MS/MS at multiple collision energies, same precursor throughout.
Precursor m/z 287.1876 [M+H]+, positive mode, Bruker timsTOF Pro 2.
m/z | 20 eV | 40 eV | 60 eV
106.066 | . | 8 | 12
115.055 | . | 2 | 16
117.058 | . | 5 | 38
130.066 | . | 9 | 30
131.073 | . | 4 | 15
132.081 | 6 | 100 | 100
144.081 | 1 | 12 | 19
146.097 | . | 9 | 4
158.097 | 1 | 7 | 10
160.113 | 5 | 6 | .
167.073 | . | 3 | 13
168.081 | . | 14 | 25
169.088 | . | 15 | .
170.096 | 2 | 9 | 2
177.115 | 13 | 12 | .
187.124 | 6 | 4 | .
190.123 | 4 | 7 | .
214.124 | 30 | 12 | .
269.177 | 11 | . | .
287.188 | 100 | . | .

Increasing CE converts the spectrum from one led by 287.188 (C16H23N4O+) to one led by 132.081 (C9H10N+).
formula	C16H22N4O
smiles	CCn1cc(CN2CCC(CCO)c3ccccc32)nn1
